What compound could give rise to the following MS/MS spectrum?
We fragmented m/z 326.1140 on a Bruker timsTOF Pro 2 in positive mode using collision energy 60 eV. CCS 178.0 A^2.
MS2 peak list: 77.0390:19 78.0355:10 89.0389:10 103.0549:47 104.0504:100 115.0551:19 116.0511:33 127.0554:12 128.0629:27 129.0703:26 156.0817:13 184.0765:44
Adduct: [M+H]+. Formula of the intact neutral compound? C17H15N3O4. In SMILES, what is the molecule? Cc1nonc1COC(=O)c1nc(-c2ccccc2)oc1C1CC1.
